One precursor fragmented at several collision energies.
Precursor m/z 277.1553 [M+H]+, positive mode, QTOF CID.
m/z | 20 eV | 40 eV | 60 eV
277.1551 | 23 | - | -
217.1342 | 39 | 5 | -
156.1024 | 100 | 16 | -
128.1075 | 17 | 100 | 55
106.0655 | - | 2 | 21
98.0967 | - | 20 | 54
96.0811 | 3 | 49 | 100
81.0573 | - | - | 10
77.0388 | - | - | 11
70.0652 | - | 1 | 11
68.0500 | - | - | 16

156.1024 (C8H14NO2+) rules the low-energy spectrum, and 96.0811 (C6H10N+) rules the high-energy one.
{"fragments": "217.1342 C13H17N2O+, 156.1024 C8H14NO2+, 128.1075 C7H14NO+, 106.0655 C7H8N+, 98.0967 C6H12N+, 96.0811 C6H10N+, 81.0573 C5H7N+, 77.0388 C6H5+", "formula": "C15H20N2O3", "name": "methyl (2R)-1-[(phenylcarbamoyl)methyl]piperidine-2-carboxylate", "smiles": "COC(=O)C1CCCCN1CC(=O)Nc1ccccc1"}
